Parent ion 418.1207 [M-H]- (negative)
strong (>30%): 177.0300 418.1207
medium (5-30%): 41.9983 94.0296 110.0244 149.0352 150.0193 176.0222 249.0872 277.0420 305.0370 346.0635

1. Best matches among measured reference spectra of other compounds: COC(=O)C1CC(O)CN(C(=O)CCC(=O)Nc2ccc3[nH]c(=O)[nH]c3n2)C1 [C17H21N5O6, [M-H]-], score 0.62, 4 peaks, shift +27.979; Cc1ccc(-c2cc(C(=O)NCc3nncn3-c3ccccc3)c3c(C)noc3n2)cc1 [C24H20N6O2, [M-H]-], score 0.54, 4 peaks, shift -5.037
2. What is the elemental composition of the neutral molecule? C20H19F2N3O5
3. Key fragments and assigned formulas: 249.0872 C12H13N2O4-, 177.0300 C8H5N2O3-, 176.0222 C8H4N2O3-, 150.0193 C7H4NO3-, 149.0352 C7H5N2O2-, 110.0244 C5H4NO2-, 94.0296 C5H4NO-, 41.9983 CNO-
4. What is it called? Dolutegravir
5. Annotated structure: Oc1c2n(cc(C(=O)NCc3ccc(F)cc3F)c1=O)CC1OCCC(C)N1C2=O
6. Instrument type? Orbitrap ID-X, MSn scans merged into one pseudo-MS2
7. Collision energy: merged NCE 20/40/45/60
